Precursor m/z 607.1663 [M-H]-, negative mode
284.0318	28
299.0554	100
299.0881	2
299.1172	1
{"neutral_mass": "608.1741", "formula": "C28H32O15", "precursor_ion": "C28H31O15-", "fragments": "299.0554 C16H11O6-; 284.0318 C15H8O6-", "class": "Phenylpropanoids and polyketides / Flavonoids", "np_class": "Shikimates and Phenylpropanoids; Flavonoids; Flavones", "name": "Neodiosmin", "smiles": "COc1ccc(-c2cc(=O)c3c(O)cc(OC4OC(CO)C(O)C(O)C4OC4OC(C)C(O)C(O)C4O)cc3o2)cc1O", "reported_from": "Citrus maxima, Citrus reticulata, Citrus deliciosa, Citrus unshiu", "instrument": "Orbitrap ID-X", "collision_energy": "NCE 45"}
